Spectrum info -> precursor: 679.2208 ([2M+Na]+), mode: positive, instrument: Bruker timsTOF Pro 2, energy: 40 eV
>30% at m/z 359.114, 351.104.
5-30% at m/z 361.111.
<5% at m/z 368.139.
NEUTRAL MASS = 328.1147
FORMULA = C14H15F3N4O2
